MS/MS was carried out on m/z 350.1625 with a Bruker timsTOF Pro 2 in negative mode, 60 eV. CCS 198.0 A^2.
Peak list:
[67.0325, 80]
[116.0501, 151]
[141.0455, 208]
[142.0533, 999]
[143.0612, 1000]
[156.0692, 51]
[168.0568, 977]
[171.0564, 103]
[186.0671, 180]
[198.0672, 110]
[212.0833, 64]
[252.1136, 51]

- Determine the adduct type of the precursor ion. [M-H]-
- Monoisotopic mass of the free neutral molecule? 351.1695
- Formula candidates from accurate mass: C19H21N5O2 (+0.7 ppm), C11H22F5N5O2 (+1.2 ppm), C13H27Cl2N7 (-2.1 ppm), C14H22ClN9 (+3.2 ppm), C16H27F2NO3S (+5.1 ppm); 40 CHNOPSFCl formulas within 10 ppm
- State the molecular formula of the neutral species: C19H21N5O2
- Label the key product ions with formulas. 168.0568 C10H6N3-; 143.0612 C9H7N2-; 142.0533 C9H6N2-
- From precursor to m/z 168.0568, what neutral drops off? C9H14N2O2
- Resolved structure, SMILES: O=C(NC1CC(Cn2ccnc2)CC1O)c1ccc(-c2c[nH]cn2)cc1
